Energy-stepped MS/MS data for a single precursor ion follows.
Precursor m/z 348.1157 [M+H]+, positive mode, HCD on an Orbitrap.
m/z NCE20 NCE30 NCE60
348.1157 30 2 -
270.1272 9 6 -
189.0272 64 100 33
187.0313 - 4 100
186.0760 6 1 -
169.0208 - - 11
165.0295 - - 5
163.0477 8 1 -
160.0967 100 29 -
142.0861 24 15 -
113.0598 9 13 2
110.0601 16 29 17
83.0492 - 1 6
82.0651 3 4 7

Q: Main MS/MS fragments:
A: 189.0272 C7H4F3N2O+; 169.0208 C7H3F2N2O+; 160.0967 C7H14NO3+; 142.0861 C7H12NO2+; 113.0598 C6H9O2+; 110.0601 C6H8NO+
Q: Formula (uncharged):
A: C14H16F3N3O4
Q: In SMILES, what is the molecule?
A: COCC1(C(=O)O)CCN(C(=O)Nc2ccc(C(F)(F)F)nc2)C1
